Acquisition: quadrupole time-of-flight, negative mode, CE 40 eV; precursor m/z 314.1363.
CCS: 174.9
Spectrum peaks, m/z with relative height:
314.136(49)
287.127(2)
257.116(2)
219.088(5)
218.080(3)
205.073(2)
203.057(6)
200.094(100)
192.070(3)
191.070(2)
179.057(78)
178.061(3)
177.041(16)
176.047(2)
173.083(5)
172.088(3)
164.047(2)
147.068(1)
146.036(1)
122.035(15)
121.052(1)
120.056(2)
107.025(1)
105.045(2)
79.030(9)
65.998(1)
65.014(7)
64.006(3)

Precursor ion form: [M-H]-
Calc. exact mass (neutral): 315.1444
Which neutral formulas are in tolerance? C14H17N7O2 (-2.5 ppm), C16H26ClNOS (+3.9 ppm), C9H23ClFN7S (+8.7 ppm), C8H19F2N7O4 (-9.8 ppm); 35 CHNOPSFCl formulas within 10 ppm
What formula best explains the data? C14H17N7O2
Can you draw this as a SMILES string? Cc1nnc2n1CC(Nc1c(C#N)c(=O)n(C)c(=O)n1C)CC2
